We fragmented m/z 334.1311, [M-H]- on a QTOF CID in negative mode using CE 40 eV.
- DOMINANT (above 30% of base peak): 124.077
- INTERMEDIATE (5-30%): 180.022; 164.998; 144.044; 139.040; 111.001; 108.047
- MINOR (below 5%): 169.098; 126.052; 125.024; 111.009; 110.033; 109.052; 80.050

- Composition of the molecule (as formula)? C17H22ClN3O2
- Structure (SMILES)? c1(Cl)ccc(C(C)NC(=O)NCc2nc(C(C)(C)C)co2)cc1
